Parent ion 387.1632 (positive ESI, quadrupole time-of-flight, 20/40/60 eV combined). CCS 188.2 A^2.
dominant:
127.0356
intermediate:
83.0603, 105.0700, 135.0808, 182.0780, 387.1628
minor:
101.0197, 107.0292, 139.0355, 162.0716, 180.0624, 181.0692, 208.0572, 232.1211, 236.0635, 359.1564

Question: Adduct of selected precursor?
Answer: [M+H]+
Question: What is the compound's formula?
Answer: C20H20F2N4O2
Question: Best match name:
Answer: 1-[(2,4-difluorophenyl)methyl]-N-[2-(3-methoxyphenyl)ethyl]-5-methyl-1H-1,2,3-triazole-4-carboxamide
Question: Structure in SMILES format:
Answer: COc1cccc(CCNC(=O)c2nnn(Cc3ccc(F)cc3F)c2C)c1
